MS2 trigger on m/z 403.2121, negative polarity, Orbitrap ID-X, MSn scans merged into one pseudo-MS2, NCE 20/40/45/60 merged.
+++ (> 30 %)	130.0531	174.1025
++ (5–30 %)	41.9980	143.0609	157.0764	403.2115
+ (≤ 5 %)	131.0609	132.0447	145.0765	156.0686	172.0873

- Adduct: [M-H]-
- What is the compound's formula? C24H28N4O2
- Identify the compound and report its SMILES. CC(C)CC(C(=O)NCCCc1nc2ccccc2[nH]1)N1Cc2ccccc2C1=O
